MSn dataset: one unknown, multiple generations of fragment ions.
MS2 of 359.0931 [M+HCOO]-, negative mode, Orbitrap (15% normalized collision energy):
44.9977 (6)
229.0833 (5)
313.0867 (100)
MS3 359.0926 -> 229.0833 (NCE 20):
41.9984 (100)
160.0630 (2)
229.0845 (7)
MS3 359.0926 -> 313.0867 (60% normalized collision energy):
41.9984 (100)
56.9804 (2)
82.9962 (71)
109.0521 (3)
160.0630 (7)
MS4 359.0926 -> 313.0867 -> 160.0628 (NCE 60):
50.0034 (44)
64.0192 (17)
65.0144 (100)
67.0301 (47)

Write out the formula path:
C15H15N6O3S- -(C5H6O2S)-> C10H9N6O-
C15H15N6O3S- -(CH2O2)-> C14H13N6OS- -(C7H7NOS)-> C7H6N5-
{"formula": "C14H14N6OS", "smiles": "O=C(NCCNc1ccc(-n2cccn2)nn1)c1cccs1"}
